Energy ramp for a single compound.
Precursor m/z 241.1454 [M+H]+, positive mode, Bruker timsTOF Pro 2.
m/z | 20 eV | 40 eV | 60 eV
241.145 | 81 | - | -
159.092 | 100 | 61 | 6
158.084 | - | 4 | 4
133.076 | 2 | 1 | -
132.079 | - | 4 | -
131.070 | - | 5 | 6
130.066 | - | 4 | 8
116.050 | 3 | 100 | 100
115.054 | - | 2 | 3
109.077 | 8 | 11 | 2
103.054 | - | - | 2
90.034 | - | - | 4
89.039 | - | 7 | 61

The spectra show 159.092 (C10H11N2+) as the strongest signal at low energy, with 116.050 (C8H6N+) taking its place at high energy.
Formula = C14H16N4
Smiles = Cc1cnn(CCNCc2ccccc2C#N)c1
Name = 2-({[2-(4-methyl-1H-pyrazol-1-yl)ethyl]amino}methyl)benzonitrile
